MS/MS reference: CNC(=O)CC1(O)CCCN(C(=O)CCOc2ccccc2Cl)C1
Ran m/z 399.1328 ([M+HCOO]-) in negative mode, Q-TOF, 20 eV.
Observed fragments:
| m/z | Intensität (%) | Zuordnung |
| ---: | ---: | ---: |
| 126.995 | 100 | C6H4ClO- |
| 152.072 | 4 | C8H10NO2- |
| 225.124 | 10 | C11H17N2O3- |
Collision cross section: 189.6
